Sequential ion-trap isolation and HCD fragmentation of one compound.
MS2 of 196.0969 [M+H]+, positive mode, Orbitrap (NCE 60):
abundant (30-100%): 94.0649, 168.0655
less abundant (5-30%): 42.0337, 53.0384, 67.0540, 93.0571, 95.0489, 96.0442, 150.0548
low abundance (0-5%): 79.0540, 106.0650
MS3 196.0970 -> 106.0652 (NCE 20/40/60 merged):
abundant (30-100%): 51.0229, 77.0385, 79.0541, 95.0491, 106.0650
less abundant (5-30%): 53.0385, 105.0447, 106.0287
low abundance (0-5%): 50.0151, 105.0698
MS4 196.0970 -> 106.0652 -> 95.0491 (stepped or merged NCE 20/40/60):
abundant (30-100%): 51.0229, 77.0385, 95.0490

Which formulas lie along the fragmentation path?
C10H14NO3+ -(C3H6O3)-> C7H8N+
{"formula": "C10H13NO3", "smiles": "CCn1c(C)cc(C)c(C(=O)O)c1=O"}
